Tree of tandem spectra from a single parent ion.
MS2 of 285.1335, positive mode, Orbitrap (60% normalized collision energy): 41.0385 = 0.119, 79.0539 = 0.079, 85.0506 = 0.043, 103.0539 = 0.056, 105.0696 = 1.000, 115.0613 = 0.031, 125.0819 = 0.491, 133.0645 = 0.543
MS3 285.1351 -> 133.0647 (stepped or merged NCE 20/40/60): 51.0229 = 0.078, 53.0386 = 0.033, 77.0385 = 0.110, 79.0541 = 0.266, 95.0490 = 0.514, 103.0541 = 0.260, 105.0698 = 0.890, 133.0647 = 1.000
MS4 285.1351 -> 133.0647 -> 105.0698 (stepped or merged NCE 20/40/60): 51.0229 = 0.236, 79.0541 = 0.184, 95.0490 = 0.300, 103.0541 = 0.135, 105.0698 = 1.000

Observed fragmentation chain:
C15H17N4O2+ -(C6H8N4O)-> C9H9O+ -(CO)-> C8H9+
adduct: [M+H]+
formula: C15H16N4O2
smiles: O=C(Nc1nncn1C1CC1)C1CCOc2ccccc21
